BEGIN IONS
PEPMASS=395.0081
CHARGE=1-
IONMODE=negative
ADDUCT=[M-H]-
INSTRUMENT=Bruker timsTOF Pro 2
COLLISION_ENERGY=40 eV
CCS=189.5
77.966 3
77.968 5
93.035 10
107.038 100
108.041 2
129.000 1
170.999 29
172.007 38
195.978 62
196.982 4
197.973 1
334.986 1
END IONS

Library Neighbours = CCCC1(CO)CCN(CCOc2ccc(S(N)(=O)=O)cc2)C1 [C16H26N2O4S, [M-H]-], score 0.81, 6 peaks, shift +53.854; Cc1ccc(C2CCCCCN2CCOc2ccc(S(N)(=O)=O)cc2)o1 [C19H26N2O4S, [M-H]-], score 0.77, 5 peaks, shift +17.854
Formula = C14H12ClF3N2O4S
Smiles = NS(=O)(=O)c1ccc(OCCn2cc(C(F)(F)F)cc(Cl)c2=O)cc1
